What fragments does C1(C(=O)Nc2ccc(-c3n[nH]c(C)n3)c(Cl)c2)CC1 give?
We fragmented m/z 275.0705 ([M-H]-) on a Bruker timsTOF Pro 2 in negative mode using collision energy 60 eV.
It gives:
90.035 [7] [C6H4N-], 102.034 [21], 115.030 [100], 129.022 [52], 143.025 [8], 155.024 [16], 156.019 [2], 169.052 [25] [C9H5N4-], 170.064 [10], 183.031 [14] [C9H3N4O-], 183.054 [12], 191.003 [31]
